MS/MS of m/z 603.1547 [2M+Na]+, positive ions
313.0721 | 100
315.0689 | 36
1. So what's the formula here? C15H15ClN2O2
2. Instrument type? Bruker timsTOF Pro 2
3. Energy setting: stepped 20/40/60 eV
4. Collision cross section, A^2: 234.4
